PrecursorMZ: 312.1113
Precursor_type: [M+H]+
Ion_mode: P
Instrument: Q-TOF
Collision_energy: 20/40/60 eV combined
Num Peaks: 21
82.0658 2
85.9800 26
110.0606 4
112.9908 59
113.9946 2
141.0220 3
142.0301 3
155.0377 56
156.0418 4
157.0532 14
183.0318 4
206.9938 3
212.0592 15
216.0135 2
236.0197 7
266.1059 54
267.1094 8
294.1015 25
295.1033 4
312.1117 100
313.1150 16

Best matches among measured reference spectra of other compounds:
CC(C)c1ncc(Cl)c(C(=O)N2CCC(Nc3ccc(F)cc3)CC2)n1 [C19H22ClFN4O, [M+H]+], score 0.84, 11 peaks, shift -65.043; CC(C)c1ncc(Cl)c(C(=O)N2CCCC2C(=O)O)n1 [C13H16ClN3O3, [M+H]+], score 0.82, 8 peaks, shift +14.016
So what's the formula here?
C14H18ClN3O3
Write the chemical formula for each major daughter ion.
294.1015 C14H17ClN3O2+, 266.1059 C13H17ClN3O+, 212.0592 C9H11ClN3O+, 183.0318 C8H8ClN2O+, 157.0532 C7H10ClN2+, 155.0377 C7H8ClN2+, 112.9908 C4H2ClN2+, 110.0606 C6H8NO+
Suggested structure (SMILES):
CC(C)c1ncc(Cl)c(C(=O)N2CCC(C(=O)O)CC2)n1
So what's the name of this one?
1-[5-chloro-2-(propan-2-yl)pyrimidine-4-carbonyl]piperidine-4-carboxylic acid
